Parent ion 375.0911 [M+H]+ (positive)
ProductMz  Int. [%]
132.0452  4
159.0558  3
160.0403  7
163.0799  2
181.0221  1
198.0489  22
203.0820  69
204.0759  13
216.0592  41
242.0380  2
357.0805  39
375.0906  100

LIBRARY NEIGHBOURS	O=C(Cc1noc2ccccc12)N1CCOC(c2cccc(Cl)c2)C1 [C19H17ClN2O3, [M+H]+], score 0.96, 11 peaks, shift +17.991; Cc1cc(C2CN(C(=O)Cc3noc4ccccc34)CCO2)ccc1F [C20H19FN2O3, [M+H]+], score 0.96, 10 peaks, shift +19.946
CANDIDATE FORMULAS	C14H13F3N4O5 (+0.1 ppm), C21H20Cl2O2 (-0.6 ppm), C19H16ClFN2O3 (+1.3 ppm), C16H16F2O8 (+6.7 ppm), C15H12ClFN8O (+8.4 ppm); 156 CHNOPSFCl formulas within 10 ppm
FORMULA	C19H16ClFN2O3
FRAGMENTS	357.0805 C19H15ClFN2O2+; 216.0592 C10H12ClFNO+; 203.0820 C11H11N2O2+; 198.0489 C10H10ClFN+; 159.0558 C9H7N2O+
NEUTRAL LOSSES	H2O (water) to 357.0805
GROUPS	amide, benzene ring, morpholine, aryl fluoride, aryl chloride
SMILES	O=C(Cc1noc2ccccc12)N1CCOC(c2ccc(F)c(Cl)c2)C1
NAME	2-(1,2-benzoxazol-3-yl)-1-[2-(3-chloro-4-fluorophenyl)morpholin-4-yl]ethan-1-one
INSTRUMENT	Bruker timsTOF Pro 2
COLLISION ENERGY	20 eV
CCS	187.7
